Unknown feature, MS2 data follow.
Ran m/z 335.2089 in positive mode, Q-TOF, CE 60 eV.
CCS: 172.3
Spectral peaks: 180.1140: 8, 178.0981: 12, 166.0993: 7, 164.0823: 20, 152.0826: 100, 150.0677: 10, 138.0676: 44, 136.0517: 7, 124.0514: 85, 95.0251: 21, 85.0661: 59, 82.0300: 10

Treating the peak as [M+H]+ leaves a neutral of 335.2089 - 1.0073 = 334.2016 Da.
With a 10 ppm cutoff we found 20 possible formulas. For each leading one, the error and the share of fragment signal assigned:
C14H27FN4O4 0.0 ppm, 95%
C15H31N2O4P -1.6 ppm, 100%
C16H31ClN2O3 -2.1 ppm, 97%
C17H26N4O3 +3.4 ppm, 100%
Tie-break: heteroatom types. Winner C17H26N4O3 (+3.4 ppm, RDBE 7); runner-up C15H31N2O4P needs more element kinds.
Explaining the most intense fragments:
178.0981 C9H12N3O+, loss of C8H15NO2
164.0823 C8H10N3O+, loss of C9H17NO2
152.0826 C7H10N3O+, loss of C10H17NO2
150.0677 C7H8N3O+, loss of C10H19NO2
138.0676 C6H8N3O+, loss of C11H19NO2
124.0514 C5H6N3O+, loss of C12H21NO2
95.0251 C4H3N2O+, loss of C13H24N2O2
85.0661 C5H9O+, loss of C12H18N4O2
82.0300 C4H4NO+, loss of C13H23N3O2
Substructure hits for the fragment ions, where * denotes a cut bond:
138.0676 *N(*)c1nccc(OCC)n1
95.0251 *Oc1ccnc(*)n1
85.0661 *C1CCCCO1
Result: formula C17H26N4O3, SMILES CCOc1ccnc(N2CCCN(C(=O)C3CCCCO3)CC2)n1
